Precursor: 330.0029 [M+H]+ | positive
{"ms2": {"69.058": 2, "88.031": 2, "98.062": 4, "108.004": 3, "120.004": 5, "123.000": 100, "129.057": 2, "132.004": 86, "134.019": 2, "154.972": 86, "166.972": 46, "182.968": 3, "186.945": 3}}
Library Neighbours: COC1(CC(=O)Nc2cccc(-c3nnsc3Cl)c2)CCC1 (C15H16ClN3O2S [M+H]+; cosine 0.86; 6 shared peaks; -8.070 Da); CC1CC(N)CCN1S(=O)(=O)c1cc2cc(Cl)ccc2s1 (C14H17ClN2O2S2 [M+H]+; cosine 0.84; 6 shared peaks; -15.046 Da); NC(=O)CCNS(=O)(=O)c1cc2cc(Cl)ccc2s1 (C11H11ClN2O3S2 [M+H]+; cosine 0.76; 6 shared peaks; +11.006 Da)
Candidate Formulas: C11H12Cl2F2NO2P (+1.7 ppm), C13H12ClNO3S2 (+2.8 ppm), C16H2F3NO4 (+6.2 ppm), C13H5Cl2N7 (-8.3 ppm), C10H8ClN5O4S (-8.9 ppm); 86 CHNOPSFCl formulas within 10 ppm
Formula: C13H12ClNO3S2
Precursor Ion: C13H13ClNO3S2+
Fragments: 166.972 C8H4ClS+; 132.004 C8H4S+; 98.062 C5H8NO+
Smiles: O=S(=O)(NC1C2COCC21)c1sc2ccccc2c1Cl
Name: 3-chloro-N-[(1R,5S,6R)-3-oxabicyclo[3.1.0]hexan-6-yl]-1-benzothiophene-2-sulfonamide
Instrument: Bruker timsTOF Pro 2
Collision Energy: 60 eV
Ccs: 185.3
